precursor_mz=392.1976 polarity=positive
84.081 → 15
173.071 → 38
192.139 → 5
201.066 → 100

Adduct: [M+H]+
Formula: C23H25N3O3
Diagnostic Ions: 84.081 = tetrahydropyridinium (piperidine type)
Smiles: Cc1ccc(OC2CCN(C(=O)CCc3nc4ccccc4c(=O)[nH]3)CC2)cc1
Name: 2-{3-[4-(4-methylphenoxy)piperidin-1-yl]-3-oxopropyl}-3,4-dihydroquinazolin-4-one
Instrument: Bruker timsTOF Pro 2
Collision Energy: 40 eV
Ccs: 201.3
